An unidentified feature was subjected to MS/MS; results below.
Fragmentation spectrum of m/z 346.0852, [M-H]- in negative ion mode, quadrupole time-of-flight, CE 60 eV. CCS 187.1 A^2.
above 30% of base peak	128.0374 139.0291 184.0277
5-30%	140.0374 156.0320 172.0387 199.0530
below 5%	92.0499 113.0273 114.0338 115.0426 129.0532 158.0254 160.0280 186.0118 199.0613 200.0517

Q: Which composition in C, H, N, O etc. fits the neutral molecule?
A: C19H13N3O4
Q: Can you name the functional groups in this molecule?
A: amide; imide; benzene ring
Q: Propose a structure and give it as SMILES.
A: CN1C(=O)c2ccc(NC(=O)c3cc(-c4ccccc4)no3)cc2C1=O
Q: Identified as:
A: N-(2-methyl-1,3-dioxo-2,3-dihydro-1H-isoindol-5-yl)-3-phenyl-1,2-oxazole-5-carboxamide
